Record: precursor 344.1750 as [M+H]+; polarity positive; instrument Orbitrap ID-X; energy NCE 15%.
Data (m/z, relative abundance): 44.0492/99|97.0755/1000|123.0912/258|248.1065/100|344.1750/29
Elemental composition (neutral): C14H25N5O3S. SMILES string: Cc1c(C(C)NC(=O)NC2CCN(S(C)(=O)=O)CC2)cnn1C.
